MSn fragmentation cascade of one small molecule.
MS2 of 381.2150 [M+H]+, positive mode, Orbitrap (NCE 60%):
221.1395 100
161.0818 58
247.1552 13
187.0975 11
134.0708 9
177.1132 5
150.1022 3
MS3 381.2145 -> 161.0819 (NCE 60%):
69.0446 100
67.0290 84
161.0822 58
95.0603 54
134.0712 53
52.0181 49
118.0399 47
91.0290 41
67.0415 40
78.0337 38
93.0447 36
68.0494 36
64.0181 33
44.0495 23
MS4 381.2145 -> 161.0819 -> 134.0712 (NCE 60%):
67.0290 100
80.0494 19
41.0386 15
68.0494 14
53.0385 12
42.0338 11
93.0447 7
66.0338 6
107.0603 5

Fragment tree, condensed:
C19H25N8O+ -(C11H16N4O)-> C8H9N4+ -(CHN)-> C7H8N3+
Question: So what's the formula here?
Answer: C19H24N8O
Question: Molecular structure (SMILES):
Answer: Cc1cc(N2CCOCC2)nc(N2CCN(c3ccn4nccc4n3)CC2)n1
